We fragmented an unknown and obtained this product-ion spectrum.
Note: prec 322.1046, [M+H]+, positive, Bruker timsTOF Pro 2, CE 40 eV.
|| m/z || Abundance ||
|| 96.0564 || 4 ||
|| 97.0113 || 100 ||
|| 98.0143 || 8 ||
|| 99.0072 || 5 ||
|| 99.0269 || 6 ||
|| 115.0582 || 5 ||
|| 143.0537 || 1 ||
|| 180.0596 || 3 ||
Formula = C15H19N3OS2
Smiles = O=C(CC1CCSCC1)Nc1ccnn1Cc1ccsc1
